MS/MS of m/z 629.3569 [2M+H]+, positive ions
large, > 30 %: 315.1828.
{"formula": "C17H22N4O2", "rdbe": "9", "instrument": "Bruker timsTOF Pro 2", "collision_energy": "20 eV", "ccs": "254.1"}
